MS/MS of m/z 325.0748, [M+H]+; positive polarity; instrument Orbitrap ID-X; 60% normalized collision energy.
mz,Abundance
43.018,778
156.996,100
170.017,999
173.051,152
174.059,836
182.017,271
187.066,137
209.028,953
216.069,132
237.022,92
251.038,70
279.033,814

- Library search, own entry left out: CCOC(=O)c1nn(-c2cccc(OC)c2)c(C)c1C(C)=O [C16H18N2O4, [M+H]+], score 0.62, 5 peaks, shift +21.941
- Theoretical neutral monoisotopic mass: 324.0677
- Formula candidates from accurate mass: C15H14ClFN2O3 (-0.5 ppm), C9H15ClFN6O2P (+2.6 ppm), C9H9FN10OS (+3.0 ppm); 43 CHNOPSFCl formulas within 5 ppm
- Determine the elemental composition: C15H14ClFN2O3
- Top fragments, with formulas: 279.033 C13H9ClFN2O2+; 209.028 C10H7ClFN2+; 174.059 C10H7FN2+; 173.051 C10H6FN2+; 43.018 C2H3O+
- Structure, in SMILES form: CC(=O)c1c(C(=O)OCC)nn(-c2ccc(F)cc2Cl)c1C
